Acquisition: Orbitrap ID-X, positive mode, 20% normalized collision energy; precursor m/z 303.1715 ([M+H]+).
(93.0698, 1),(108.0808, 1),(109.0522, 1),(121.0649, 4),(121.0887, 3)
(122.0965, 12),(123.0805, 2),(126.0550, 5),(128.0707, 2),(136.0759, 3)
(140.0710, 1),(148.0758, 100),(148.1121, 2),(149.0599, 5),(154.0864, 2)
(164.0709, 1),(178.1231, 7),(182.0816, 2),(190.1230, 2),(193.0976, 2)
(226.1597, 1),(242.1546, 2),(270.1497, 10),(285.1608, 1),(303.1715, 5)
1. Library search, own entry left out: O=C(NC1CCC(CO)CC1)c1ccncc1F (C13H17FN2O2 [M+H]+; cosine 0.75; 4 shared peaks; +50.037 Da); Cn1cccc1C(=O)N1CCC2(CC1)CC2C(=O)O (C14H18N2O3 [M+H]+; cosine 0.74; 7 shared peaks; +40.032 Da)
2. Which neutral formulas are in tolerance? C9H24ClFN6O2 (+3.0 ppm), C8H24FN6O3P (+3.5 ppm), C17H22N2O3 (+3.9 ppm); 11 CHNOPSFCl formulas within 5 ppm
3. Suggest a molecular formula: C17H22N2O3
4. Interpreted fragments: 270.1497 C17H20NO2+, 178.1231 C11H16NO+, 149.0599 C9H9O2+, 148.0758 C9H10NO+, 126.0550 C6H8NO2+, 122.0965 C8H12N+, 121.0649 C8H9O+
5. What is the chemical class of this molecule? Organic oxygen compounds > Organooxygen compounds > Carbonyl compounds
6. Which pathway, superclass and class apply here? Polyketides; Linear polyketides; Open-chain polyketides
7. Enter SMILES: CC(C=CC(=O)NO)=CC(C)C(=O)c1ccc(N(C)C)cc1
8. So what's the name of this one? trichostatin A
9. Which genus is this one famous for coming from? Streptomyces
